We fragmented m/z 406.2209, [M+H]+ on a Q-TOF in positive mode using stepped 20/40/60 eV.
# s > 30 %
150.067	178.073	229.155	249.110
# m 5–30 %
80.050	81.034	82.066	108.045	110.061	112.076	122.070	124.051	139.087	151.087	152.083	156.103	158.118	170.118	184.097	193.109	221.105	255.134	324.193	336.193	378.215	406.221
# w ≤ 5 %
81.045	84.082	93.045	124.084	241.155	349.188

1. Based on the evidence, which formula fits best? C18H27N7O4
2. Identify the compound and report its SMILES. CCOC(=O)C1CCN(C(=O)CN(C)C(=O)C2=C(C)N(C)c3nnnn3C2)CC1
